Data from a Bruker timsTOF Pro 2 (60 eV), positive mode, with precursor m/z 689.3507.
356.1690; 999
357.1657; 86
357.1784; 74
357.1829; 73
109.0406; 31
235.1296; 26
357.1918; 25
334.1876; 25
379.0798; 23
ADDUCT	[2M+Na]+
FORMULA	C16H23N5O3
PRECURSOR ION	C32H46N10NaO6+
SMILES	COc1ccnc(N2CCN(C(=O)C3CCN(C)C(=O)C3)CC2)n1
